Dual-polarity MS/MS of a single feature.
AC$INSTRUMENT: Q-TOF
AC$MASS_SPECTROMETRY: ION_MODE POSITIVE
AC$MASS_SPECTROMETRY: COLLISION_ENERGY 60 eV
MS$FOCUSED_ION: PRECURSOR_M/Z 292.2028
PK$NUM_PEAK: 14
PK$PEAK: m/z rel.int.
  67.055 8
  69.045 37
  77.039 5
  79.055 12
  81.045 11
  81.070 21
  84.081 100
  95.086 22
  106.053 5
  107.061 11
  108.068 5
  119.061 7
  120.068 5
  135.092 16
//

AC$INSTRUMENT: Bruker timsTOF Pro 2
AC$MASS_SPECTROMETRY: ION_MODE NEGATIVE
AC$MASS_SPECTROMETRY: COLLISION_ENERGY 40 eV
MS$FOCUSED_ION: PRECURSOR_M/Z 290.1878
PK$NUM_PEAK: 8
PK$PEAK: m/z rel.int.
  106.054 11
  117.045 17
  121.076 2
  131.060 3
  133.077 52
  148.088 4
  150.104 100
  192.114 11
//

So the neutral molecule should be 291.1955 from 292.2028 as [M+H]+; 291.1951 from 290.1878 as [M-H]-.
- Molecular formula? C16H25N3O2
- Fragment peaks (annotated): from the [M+H]+ precursor, 135.092 C8H11N2+, 95.086 C7H11+, 84.081 C5H10N+, 81.070 C6H9+, 69.045 C3H5N2+
- SMILES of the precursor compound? O=C(CC1(O)CCCCC1)N1CCCCC1c1ncc[nH]1
